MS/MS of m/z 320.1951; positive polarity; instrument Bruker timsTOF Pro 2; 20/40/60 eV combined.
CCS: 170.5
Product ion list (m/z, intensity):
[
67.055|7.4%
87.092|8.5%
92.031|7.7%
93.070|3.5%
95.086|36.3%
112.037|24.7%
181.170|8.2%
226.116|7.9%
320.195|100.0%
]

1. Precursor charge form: [M+H]+
2. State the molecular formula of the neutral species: C15H24F3N3O
3. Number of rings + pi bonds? 4
4. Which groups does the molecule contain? amide, secondary amine, tertiary amine, piperazine, trifluoromethyl
5. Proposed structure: C1C2CCC1C(N1CCN(C(=O)CNCC(F)(F)F)CC1)C2
